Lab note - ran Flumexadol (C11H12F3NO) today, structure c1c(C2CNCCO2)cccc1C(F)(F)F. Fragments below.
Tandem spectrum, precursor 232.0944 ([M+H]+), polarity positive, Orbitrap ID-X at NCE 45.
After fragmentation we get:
- high [over 30%]: 45.0335; 133.0448; 141.0511; 148.0559; 153.0512; 159.0418; 166.0465; 168.0623; 177.0515; 187.0607; 214.0845; 232.0952
